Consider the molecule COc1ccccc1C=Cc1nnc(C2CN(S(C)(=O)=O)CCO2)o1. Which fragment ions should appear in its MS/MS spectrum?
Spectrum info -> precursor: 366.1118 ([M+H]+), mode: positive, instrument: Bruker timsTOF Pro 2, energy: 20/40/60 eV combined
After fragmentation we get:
major (30-100%): [366.113]
moderate (5-30%): [72.045 84.045 105.070 118.042 150.022 161.060 256.109]
minor (0-5%): [103.055 128.050 130.066 145.053 146.036 164.038 175.087 203.082 229.098 286.119 287.126]
Collision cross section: 183.3
